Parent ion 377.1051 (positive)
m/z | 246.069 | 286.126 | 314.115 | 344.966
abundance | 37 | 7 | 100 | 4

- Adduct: [M+Na]+
- Exact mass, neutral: 354.1150
- Possible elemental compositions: C12H17F3N4O5 (+2.2 ppm), C18H18N4O2S (+2.4 ppm), C16H28Cl2O2S (-8.0 ppm); 97 CHNOPSFCl formulas within 10 ppm
- Determine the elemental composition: C18H18N4O2S
- How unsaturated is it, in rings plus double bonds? 12
- Tentative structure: c1ccnc(-n2ncc(C(=O)Nc3cccc(CS(C)=O)c3)c2C)c1
- Instrument: Bruker timsTOF Pro 2
- Energy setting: 40 eV
- Collision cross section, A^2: 265.3
